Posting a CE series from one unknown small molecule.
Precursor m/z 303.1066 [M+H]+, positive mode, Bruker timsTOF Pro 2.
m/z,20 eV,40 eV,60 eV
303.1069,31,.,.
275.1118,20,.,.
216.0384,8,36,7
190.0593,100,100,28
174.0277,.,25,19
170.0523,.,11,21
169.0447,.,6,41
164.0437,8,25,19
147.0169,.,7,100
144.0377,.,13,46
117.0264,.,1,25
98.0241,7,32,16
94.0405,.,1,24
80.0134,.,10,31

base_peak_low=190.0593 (C7H7F3N3+); base_peak_high=147.0169 (C5H2F3N2+)
Fragments: 275.1118 C11H14F3N4O+, 216.0384 C8H5F3N3O+, 190.0593 C7H7F3N3+, 174.0277 C6H3F3N3+, 170.0523 C7H6F2N3+, 164.0437 C5H5F3N3+, 147.0169 C5H2F3N2+, 98.0241 C4H4NO2+
Formula: C12H13F3N4O2
Smiles: CC(C)N1C(=O)CC(Nc2nccc(C(F)(F)F)n2)C1=O
Name: 1-(propan-2-yl)-3-{[4-(trifluoromethyl)pyrimidin-2-yl]amino}pyrrolidine-2,5-dione
